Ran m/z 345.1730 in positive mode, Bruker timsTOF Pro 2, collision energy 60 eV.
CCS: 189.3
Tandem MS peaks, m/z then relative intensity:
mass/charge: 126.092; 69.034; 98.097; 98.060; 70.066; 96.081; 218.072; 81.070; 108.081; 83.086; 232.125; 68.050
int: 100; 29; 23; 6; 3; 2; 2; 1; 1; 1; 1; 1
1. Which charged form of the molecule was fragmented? [M+H]+
2. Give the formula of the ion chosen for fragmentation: C18H22FN4O2+
3. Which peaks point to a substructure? 70.066 = pyrrolinium (proline/pyrrolidine immonium)
4. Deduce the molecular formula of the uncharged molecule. C18H21FN4O2
5. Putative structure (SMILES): CCC(C(=O)Nc1ccc(-n2cc(C)cn2)c(F)c1)N1CCCC1=O
6. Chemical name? N-[3-fluoro-4-(4-methyl-1H-pyrazol-1-yl)phenyl]-2-(2-oxopyrrolidin-1-yl)butanamide
